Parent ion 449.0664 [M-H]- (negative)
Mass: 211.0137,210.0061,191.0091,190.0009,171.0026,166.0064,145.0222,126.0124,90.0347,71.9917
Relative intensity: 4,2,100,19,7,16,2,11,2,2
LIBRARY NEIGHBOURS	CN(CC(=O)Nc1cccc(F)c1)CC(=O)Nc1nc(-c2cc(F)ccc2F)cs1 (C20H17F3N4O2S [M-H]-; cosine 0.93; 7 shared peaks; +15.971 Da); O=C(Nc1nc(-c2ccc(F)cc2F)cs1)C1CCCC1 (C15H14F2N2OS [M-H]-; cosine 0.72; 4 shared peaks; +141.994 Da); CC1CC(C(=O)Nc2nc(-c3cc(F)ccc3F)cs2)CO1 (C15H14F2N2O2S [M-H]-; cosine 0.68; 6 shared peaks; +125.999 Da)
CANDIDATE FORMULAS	C13H16F6N6OS2 (+1.2 ppm), C20H17ClF2N4O2S (+1.8 ppm), C21H15F4N2O3P (-4.4 ppm), C10H19ClF4N4O9 (-8.9 ppm); 386 CHNOPSFCl formulas within 10 ppm
FORMULA	C20H17ClF2N4O2S
PRECURSOR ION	C20H16ClF2N4O2S-
SMILES	CN(CC(=O)Nc1nc(-c2cc(F)ccc2F)cs1)CC(=O)Nc1ccccc1Cl
NAME	2-({[(2-chlorophenyl)carbamoyl]methyl}(methyl)amino)-N-[4-(2,5-difluorophenyl)-1,3-thiazol-2-yl]acetamide
INSTRUMENT	Bruker timsTOF Pro 2
COLLISION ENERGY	60 eV
CCS	197.1
